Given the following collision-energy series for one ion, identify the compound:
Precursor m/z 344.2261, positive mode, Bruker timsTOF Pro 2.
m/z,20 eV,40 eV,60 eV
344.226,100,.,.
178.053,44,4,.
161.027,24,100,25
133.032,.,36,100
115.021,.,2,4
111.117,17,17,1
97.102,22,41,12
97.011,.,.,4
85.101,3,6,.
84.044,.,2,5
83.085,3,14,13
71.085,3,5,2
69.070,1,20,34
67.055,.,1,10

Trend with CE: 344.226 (C18H34NO3S+) dominant early, 133.032 (C5H9O2S+) dominant late.
- What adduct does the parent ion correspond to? [M+H]+
- Assign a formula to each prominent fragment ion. 178.053 C6H12NO3S+; 161.027 C6H9O3S+; 133.032 C5H9O2S+; 111.117 C8H15+; 97.102 C7H13+; 83.085 C6H11+; 69.070 C5H9+; 67.055 C5H7+
- Elemental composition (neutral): C18H33NO3S
- Identify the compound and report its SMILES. CC(C)(C)C(CC1CCCCC1)NC(=O)CC1CCS(=O)(=O)C1
